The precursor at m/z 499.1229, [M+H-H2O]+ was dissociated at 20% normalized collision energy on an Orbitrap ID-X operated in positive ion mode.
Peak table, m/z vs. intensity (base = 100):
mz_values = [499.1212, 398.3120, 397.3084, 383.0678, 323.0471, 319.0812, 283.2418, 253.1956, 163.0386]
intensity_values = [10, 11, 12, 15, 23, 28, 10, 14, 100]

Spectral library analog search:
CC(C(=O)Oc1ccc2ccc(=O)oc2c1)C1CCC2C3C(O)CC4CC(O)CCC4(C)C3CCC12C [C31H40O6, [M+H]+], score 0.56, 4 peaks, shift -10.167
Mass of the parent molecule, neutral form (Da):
516.1268
Molecular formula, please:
C25H24O12
Which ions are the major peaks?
319.0812 C16H15O7+; 163.0386 C9H7O3+
Can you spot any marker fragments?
163.0386 = caffeoyl acylium
What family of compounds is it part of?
Organooxygen compounds
Functional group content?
carboxylic acid, ester, phenol, alcohol, benzene ring
Suggested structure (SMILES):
O=C(C=Cc1ccc(O)c(O)c1)OC1C(O)CC(OC(=O)C=Cc2ccc(O)c(O)c2)(C(=O)O)CC1O
Assigned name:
1,4-Dicaffeoylquinic acid
